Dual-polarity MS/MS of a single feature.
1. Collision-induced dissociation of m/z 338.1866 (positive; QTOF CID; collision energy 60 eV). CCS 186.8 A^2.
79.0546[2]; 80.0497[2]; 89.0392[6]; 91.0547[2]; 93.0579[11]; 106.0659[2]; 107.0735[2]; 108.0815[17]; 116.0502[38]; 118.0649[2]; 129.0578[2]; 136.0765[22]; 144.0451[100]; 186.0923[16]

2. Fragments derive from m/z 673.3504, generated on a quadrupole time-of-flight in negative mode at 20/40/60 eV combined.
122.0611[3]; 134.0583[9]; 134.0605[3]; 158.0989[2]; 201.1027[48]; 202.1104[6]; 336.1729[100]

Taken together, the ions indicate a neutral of 337.1793 from 338.1866 as [M+H]+; 337.1788 from 673.3504 as [2M-H]-.
{"formula": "C20H23N3O2", "fragments": "from the [M+H]+ precursor, 186.0923 C12H12NO+; 144.0451 C9H6NO+; 136.0765 C8H10NO+; 116.0502 C8H6N+; 108.0815 C7H10N+", "smiles": "CCCn1cc(C(=O)NCc2c(C)cc(C)[nH]c2=O)c2ccccc21"}
